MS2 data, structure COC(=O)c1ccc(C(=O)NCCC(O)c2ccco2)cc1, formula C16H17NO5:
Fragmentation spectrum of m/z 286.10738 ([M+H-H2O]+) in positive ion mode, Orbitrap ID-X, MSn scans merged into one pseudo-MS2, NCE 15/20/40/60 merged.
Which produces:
strong (>30%): 51.02287 77.03845 79.05400 107.04894
medium (5-30%): 53.03849 75.02279 95.04894 103.01765 119.01262 163.03887
weak (<5%): 55.01779 120.02042 135.04382 286.10787
